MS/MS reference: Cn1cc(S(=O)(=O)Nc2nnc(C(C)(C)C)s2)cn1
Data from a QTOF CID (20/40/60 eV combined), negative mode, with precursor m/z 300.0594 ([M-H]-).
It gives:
81.0468	38
103.9691	84
145.0076	37
155.0520	28
176.9800	53
185.0142	999
300.0598	990
CCS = 170.4
